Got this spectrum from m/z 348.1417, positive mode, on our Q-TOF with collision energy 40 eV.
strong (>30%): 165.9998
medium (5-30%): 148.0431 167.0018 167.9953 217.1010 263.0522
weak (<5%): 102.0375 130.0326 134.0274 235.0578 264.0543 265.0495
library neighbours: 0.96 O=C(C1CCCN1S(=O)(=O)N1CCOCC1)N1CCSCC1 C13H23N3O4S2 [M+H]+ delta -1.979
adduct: [M+H]+
neutral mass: 347.1337
formula: C14H25N3O3S2
fragments: 263.0522 C9H15N2O3S2+, 217.1010 C9H17N2O2S+, 148.0431 C5H10NO2S+
rdbe: 4
groups: amide; sulfonamide; thioether; piperidine; pyrrolidine
smiles: S(=O)(=O)(N1CCCCC1)N1CCCC1C(=O)N1CCSCC1
name: 4-[1-(piperidine-1-sulfonyl)pyrrolidine-2-carbonyl]thiomorpholine
